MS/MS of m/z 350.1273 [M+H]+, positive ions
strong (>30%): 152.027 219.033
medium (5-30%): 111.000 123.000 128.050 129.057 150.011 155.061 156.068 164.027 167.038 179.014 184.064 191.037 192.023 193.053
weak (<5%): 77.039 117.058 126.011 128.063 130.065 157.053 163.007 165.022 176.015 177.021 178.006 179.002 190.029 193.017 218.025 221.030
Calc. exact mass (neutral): 349.1193
What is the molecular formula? C17H20ClN3O3
Main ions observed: 219.033 C11H8ClN2O+; 191.037 C10H8ClN2+; 156.068 C10H8N2+; 155.061 C10H7N2+; 111.000 C6H4Cl+
Give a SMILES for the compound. Cc1c(C(=O)NC2(CO)CCOCC2)cnn1-c1cccc(Cl)c1
MS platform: Bruker timsTOF Pro 2
CE: 60 eV
Collision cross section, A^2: 187.6
